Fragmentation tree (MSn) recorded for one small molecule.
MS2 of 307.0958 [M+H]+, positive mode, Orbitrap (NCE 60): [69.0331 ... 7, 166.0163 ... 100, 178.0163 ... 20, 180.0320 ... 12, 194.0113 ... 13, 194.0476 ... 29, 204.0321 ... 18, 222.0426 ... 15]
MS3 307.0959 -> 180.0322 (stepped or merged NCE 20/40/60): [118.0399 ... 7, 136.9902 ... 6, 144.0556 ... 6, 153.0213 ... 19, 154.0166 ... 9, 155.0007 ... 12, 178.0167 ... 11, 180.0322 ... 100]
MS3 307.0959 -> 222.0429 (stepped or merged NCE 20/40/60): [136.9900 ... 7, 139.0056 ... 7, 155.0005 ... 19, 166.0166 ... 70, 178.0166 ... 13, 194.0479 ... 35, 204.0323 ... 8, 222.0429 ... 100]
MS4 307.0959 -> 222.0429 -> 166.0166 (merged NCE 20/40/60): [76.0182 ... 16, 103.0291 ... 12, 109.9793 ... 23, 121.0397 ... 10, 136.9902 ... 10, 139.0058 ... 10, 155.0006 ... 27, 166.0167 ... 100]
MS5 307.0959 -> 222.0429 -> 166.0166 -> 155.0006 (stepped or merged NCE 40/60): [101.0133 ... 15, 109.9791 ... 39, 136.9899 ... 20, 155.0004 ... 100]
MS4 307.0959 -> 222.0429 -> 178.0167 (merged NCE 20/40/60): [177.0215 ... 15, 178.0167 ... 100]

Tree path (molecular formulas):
C14H16ClN4O2+ -(C6H9NO2)-> C8H7ClN3+
C14H16ClN4O2+ -(C4H7NO)-> C10H9ClN3O+ -(C3H4O)-> C7H5ClN3+
C14H16ClN4O2+ -(C4H7NO)-> C10H9ClN3O+ -(C2H4O)-> C8H5ClN3+
1. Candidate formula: C14H15ClN4O2
2. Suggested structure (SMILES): N#Cc1cnc(N2CCOC(C(=O)NC3CC3)C2)c(Cl)c1
